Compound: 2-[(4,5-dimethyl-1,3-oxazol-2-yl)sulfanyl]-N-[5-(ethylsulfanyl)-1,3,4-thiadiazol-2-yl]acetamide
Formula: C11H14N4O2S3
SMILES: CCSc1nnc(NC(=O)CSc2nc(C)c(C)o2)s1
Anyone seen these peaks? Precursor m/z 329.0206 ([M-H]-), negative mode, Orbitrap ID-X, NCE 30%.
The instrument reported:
**S (above 30% of base peak)** 136.0507; 210.0331
**M (5-30%)** 57.9750; 255.0369
**W (below 5%)** 128.0168; 130.9609; 183.0222; 329.0191
